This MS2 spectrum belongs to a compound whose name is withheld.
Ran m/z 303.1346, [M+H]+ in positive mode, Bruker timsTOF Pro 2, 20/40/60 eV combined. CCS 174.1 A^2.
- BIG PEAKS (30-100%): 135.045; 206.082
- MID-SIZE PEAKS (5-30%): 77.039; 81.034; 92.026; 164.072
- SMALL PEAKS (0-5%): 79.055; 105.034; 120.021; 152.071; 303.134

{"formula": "C16H18N2O4", "smiles": "C(CC(=O)NCc1ccco1)NC(=O)c1ccccc1OC"}
